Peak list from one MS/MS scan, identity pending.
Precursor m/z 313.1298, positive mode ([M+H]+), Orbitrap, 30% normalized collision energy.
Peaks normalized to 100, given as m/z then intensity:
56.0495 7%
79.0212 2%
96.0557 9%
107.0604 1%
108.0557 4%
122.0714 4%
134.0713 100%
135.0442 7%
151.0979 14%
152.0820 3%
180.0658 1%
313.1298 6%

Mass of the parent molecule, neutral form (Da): 312.1222
Anyone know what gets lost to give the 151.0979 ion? C9H6O3
Key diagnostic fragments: 135.0442 = methylenedioxybenzyl or methoxybenzoyl
MolecularFormula: C16H16N4O3
From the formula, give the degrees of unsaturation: 11
Substructures: amide, benzene ring, pyrimidine
Please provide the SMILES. O=C(Cc1ccc2c(c1)OCO2)N1CC(Nc2ccncn2)C1
